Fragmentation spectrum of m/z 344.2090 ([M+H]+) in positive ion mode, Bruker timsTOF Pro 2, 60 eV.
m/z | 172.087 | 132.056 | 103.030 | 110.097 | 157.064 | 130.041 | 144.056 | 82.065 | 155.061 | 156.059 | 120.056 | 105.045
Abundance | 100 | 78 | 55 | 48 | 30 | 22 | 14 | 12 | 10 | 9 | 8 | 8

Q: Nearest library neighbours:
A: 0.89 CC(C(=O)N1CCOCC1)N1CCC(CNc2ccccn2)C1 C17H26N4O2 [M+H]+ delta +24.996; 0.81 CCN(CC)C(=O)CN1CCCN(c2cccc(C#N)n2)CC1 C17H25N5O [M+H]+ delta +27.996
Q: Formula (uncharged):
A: C18H25N5O2
Q: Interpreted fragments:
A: 172.087 C10H10N3+; 132.056 C7H6N3+; 103.030 C6H3N2+
Q: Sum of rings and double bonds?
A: 9
Q: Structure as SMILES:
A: C1CC(CNc2ccc(C#N)cn2)CN1C(C)C(=O)N1CCOCC1
Q: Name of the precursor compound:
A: 6-[({1-[1-(morpholin-4-yl)-1-oxopropan-2-yl]pyrrolidin-3-yl}methyl)amino]pyridine-3-carbonitrile
